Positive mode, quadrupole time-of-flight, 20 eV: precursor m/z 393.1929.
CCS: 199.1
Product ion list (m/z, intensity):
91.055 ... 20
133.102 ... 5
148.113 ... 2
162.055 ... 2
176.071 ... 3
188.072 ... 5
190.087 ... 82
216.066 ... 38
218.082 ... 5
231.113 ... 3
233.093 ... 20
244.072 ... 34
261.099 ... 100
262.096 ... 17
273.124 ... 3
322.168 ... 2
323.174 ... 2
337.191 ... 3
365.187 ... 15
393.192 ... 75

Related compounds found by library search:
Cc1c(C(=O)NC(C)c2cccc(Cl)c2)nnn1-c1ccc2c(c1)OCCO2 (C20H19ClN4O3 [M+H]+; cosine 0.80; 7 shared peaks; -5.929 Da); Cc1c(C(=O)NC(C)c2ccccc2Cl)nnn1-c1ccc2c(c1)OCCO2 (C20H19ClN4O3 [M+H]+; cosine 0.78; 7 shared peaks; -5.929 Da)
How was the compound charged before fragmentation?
[M+H]+
Monoisotopic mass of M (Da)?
392.1848
Which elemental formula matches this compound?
C22H24N4O3
Annotated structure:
CCC(Cc1ccccc1)NC(=O)c1nnn(-c2ccc3c(c2)OCCO3)c1C
